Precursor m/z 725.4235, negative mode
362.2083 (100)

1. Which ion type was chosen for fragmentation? [2M-H]-
2. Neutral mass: 363.2158
3. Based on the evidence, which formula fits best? C19H29N3O4
4. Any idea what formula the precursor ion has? C38H57N6O8-
5. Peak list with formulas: 362.2083 C19H28N3O4-
6. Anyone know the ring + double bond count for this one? 7
7. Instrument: Bruker timsTOF Pro 2
8. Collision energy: 40 eV
9. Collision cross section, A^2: 268.2
